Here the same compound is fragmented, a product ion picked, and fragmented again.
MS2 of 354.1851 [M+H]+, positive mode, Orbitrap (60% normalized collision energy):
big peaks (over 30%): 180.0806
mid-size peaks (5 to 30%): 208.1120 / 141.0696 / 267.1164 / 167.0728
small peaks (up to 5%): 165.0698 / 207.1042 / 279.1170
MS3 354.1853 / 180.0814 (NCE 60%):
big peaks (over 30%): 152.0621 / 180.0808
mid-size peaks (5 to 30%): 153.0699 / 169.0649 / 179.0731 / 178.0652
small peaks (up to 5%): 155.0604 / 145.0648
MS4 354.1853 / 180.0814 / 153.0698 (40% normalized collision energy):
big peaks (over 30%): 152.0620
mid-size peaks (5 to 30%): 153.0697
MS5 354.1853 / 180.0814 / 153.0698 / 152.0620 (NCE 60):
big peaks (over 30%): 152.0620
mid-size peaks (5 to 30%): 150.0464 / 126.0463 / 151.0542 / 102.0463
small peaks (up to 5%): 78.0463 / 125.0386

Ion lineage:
C25H24NO+, minus C12H14O gives C13H10N+, minus CHN gives C12H9+, minus H gives C12H8+
Elemental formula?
C25H23NO
Name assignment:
(R)-DI-2-NAPHTHYLPROLINOL
Enter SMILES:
OC(c1ccc2ccccc2c1)(c1ccc2ccccc2c1)C1CCCN1
